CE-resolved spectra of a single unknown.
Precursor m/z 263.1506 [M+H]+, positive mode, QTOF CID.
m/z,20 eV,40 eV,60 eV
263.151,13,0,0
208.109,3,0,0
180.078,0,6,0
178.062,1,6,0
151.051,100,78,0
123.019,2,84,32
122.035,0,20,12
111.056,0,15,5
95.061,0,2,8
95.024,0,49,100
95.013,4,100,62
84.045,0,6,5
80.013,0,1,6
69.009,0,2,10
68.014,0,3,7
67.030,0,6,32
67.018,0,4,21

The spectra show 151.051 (C7H7N2O2+) as the strongest signal at low energy, with 95.024 (C4H3N2O+) taking its place at high energy.
What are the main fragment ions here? 151.051 C7H7N2O2+, 123.019 C5H3N2O2+, 111.056 C5H7N2O+, 95.024 C4H3N2O+, 67.030 C3H3N2+, 67.018 C4H3O+. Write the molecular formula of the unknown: C13H18N4O2. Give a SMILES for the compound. CCN(CC(C)C#N)C(=O)c1ccc(=O)n(CC)n1.
